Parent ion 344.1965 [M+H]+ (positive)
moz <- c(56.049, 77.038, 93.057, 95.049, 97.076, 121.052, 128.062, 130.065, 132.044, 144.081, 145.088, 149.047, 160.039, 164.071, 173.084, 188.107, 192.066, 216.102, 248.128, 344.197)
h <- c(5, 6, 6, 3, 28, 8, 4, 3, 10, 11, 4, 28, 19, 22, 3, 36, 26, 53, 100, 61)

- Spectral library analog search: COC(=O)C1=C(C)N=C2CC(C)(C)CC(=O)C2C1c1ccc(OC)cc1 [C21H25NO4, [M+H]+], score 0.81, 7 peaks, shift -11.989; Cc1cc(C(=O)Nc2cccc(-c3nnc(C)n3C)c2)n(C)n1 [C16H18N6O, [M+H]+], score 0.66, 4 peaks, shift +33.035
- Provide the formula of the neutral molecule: C19H25N3O3
- Annotated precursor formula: C19H26N3O3+
- What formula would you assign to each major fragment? 248.128 C14H18NO3+, 216.102 C13H14NO2+, 188.107 C12H14NO+, 149.047 C8H7NO2+, 97.076 C5H9N2+
- Write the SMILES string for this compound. COC(=O)C1=C(C)NC2=C(C(=O)CC(C)(C)C2)C1c1cnn(C)c1C
- Instrument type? Orbitrap ID-X, MSn scans merged into one pseudo-MS2
- CE: stepped or merged NCE 20/30/40/45/60
